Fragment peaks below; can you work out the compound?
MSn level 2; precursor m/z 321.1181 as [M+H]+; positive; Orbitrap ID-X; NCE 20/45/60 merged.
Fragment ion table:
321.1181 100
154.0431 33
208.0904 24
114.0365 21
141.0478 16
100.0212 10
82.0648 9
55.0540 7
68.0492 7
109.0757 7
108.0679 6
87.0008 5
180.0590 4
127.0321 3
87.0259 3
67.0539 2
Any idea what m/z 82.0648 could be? C5H8N+
For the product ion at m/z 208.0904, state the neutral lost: C5H4FNO
Which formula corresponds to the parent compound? C15H17FN4OS
How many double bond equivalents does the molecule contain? 9
What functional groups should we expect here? aniline nitrogen, pyridine, pyrrolidine, aryl fluoride
Suggested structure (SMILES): Fc1ccc(OCC2CCN(c3nc(C4CC4)ns3)C2)nc1
